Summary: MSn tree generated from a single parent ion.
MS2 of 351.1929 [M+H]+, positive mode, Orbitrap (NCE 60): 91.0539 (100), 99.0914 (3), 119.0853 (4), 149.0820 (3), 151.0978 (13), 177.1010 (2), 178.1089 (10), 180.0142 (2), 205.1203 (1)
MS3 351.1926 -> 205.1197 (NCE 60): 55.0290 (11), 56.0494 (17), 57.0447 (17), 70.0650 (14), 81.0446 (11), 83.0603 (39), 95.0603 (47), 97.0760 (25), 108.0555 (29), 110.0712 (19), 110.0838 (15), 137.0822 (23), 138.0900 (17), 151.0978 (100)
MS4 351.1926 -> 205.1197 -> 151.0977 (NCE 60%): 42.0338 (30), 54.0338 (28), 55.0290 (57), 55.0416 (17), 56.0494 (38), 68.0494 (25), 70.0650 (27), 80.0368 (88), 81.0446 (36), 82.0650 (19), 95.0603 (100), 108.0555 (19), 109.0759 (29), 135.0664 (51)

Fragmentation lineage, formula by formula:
C19H23N6O+ -(C10H10O)-> C9H13N6+ -(C2H2N2)-> C7H11N4+
Q: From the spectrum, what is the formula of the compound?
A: C19H22N6O
Q: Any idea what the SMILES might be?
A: CCC(C(=O)Nc1cnn(-c2ncc(N(C)C)cn2)c1)c1ccccc1
Q: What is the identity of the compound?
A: N-{1-[5-(dimethylamino)pyrimidin-2-yl]-1H-pyrazol-4-yl}-2-phenylbutanamide
